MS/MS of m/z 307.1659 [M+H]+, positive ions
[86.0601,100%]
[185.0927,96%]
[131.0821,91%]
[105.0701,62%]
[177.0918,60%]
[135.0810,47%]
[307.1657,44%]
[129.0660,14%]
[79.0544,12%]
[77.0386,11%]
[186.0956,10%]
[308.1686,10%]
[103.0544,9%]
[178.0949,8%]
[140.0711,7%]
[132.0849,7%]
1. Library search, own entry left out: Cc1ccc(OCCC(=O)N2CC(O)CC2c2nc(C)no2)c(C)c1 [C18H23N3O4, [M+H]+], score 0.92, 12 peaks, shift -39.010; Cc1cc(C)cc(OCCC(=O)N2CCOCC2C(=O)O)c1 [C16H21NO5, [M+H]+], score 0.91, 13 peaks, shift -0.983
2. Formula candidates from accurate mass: C16H22N2O4 (+2.2 ppm), C14H19FN6O (-5.9 ppm), C7H21F3N8S (+7.9 ppm), C13H26N2O4S (-8.8 ppm); 24 CHNOPSFCl formulas within 10 ppm
3. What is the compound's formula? C16H22N2O4
4. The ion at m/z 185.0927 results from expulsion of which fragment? C8H10O
5. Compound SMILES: Cc1cccc(OCCC(=O)N2CCOC(C(N)=O)C2)c1C
6. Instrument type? Bruker timsTOF Pro 2
7. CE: stepped 20/40/60 eV
8. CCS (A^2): 174.4
